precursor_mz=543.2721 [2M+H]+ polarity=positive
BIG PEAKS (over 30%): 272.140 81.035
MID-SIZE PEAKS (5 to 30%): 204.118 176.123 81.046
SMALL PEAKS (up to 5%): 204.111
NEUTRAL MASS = 271.1321
FORMULA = C15H17N3O2
PRECURSOR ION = C30H35N6O4+
SMILES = N(Cc1ccco1)C1CCCN(c2cccnc2)C1=O
INSTRUMENT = Bruker timsTOF Pro 2
COLLISION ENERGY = 40 eV
CCS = 221.3
